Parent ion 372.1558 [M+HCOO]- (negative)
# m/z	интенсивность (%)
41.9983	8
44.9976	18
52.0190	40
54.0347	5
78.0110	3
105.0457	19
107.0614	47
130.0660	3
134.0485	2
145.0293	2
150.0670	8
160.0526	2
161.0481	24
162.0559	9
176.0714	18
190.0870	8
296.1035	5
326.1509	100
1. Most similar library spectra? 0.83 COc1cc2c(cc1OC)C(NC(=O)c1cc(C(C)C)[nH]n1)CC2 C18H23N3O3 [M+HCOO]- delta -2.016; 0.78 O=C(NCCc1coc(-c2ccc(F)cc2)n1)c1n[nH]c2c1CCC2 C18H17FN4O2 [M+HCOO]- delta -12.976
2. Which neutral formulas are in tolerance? C16H23F2N3S (-1.5 ppm), C18H21N3O3 (-2.1 ppm), C9H23FN7O3P (-2.5 ppm); 18 CHNOPSFCl formulas within 5 ppm
3. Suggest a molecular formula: C18H21N3O3
4. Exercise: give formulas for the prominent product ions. 326.1509 C18H20N3O3-; 161.0481 C9H7NO2-; 107.0614 C6H7N2-; 105.0457 C6H5N2-; 52.0190 C3H2N-
5. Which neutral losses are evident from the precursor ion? CH2O2 (formic acid from the adduct) to 326.1509
6. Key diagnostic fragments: 41.9983 = cyanate
7. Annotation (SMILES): COc1cc2c(cc1OC)C(NC(=O)c1n[nH]c3c1CCC3)CC2
8. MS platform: Orbitrap ID-X, MSn scans merged into one pseudo-MS2
9. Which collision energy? NCE 15/20/40/60 merged
